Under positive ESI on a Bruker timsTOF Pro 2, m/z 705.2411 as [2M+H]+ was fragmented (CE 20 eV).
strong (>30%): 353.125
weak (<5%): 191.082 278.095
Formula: C18H16N4O4
Precursor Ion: C36H33N8O8+
Smiles: O=C(O)CNC(=O)Cc1ccc(NC(=O)c2n[nH]c3ccccc23)cc1
